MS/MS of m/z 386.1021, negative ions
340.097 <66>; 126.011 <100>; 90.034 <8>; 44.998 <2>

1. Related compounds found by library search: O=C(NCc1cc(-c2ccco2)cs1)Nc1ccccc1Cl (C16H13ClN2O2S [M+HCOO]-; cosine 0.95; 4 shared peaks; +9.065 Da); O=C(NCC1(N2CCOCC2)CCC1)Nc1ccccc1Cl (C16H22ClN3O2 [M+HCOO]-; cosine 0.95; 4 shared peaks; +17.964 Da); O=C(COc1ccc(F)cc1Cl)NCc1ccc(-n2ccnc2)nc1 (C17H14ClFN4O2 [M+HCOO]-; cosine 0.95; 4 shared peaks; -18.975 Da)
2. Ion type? [M+HCOO]-
3. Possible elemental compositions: C8H17F5N5O2P (-0.3 ppm), C16H16N5O2P (-0.8 ppm), C17H16ClN5O (-1.3 ppm); 36 CHNOPSFCl formulas within 5 ppm
4. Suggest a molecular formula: C17H16ClN5O
5. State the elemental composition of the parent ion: C18H17ClN5O3-
6. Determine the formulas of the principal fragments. 340.097 C17H15ClN5O-, 126.011 C6H5ClN-, 90.034 C6H4N-
7. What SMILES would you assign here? Cn1nc(-c2ccccn2)cc1CNC(=O)Nc1ccccc1Cl
8. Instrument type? Orbitrap ID-X
9. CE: NCE 15/20/60 merged
